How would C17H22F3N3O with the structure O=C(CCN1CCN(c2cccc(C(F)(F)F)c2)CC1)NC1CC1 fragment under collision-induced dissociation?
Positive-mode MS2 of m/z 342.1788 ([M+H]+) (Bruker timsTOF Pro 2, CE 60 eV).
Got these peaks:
dominant [above 30% of base peak]: m/z 200.068 172.037 145.026
intermediate [5-30%]: m/z 228.087 213.064 70.065
minor [below 5%]: m/z 242.102 227.079 188.068 180.061 174.053 159.043 131.072 130.066
